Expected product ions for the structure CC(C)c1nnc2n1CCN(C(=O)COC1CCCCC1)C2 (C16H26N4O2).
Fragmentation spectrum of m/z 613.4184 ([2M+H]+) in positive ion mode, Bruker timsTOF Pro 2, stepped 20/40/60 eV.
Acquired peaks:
167.1293	73
225.1345	142
307.2126	999
